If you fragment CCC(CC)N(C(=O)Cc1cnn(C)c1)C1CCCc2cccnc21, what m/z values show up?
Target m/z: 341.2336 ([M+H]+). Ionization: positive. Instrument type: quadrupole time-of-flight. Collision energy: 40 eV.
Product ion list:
1) 132.0814 ... 100 C9H10N+
2) 95.0611 ... 15 C5H7N2+
3) 117.0578 ... 12 C8H7N+
4) 140.0823 ... 6 C6H10N3O+
5) 123.0555 ... 5 C6H7N2O+
6) 130.0659 ... 4 C9H8N+
7) 210.1605 ... 3 C11H20N3O+
CCS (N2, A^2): 177.6
